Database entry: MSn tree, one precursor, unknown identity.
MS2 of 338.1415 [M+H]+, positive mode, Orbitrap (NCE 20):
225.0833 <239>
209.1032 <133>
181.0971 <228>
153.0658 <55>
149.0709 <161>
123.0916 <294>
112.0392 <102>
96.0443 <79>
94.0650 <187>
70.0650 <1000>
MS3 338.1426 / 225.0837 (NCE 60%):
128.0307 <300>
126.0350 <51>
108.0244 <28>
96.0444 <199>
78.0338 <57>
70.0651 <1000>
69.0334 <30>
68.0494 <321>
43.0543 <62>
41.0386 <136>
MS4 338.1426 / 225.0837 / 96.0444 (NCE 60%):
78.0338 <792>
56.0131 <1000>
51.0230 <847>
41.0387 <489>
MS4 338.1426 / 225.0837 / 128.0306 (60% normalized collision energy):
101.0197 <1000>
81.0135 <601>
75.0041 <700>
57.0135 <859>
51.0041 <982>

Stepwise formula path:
C15H18F2N5O2+, minus C4H7N3O gives C11H11F2N2O+, minus C6H5F2N gives C5H6NO+
C15H18F2N5O2+, minus C4H7N3O gives C11H11F2N2O+, minus C5H7NO gives C6H4F2N+
Question: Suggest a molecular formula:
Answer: C15H17F2N5O2
Question: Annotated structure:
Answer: COCc1cn(C2CCN(C(=O)Nc3c(F)cccc3F)C2)nn1
